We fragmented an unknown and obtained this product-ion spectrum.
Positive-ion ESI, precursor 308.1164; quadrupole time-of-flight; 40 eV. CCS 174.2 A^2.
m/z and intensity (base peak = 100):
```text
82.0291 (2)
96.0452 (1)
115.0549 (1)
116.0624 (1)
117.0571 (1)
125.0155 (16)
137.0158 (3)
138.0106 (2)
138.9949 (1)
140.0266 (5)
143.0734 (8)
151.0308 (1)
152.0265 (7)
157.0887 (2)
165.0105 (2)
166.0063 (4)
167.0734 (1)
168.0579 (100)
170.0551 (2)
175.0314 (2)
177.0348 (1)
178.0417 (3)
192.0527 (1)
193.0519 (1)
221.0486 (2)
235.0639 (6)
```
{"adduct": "[M+H]+", "formula": "C15H18ClN3O2", "smiles": "Cc1cc(CNC(=O)C(c2ccc(Cl)cc2)N(C)C)no1", "name": "2-(4-chlorophenyl)-2-(dimethylamino)-N-[(5-methyl-1,2-oxazol-3-yl)methyl]acetamide"}
